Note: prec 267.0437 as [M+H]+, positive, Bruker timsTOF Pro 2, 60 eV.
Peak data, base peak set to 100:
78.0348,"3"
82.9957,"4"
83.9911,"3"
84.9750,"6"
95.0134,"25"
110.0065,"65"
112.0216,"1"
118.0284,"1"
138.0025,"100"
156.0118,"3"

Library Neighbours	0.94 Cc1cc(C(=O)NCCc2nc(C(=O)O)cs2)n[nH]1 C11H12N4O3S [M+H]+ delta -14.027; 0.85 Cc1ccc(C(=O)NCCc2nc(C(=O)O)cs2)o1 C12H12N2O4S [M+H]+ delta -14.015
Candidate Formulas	C11H7F5O2 (-0.7 ppm), C11H10N2O4S (+1.1 ppm), C5H13Cl2FN4O3 (+5.8 ppm), C17H5F3 (+7.9 ppm); 45 CHNOPSFCl formulas within 10 ppm
Formula	C11H10N2O4S
Smiles	O=C(O)c1csc(CCNC(=O)c2ccco2)n1
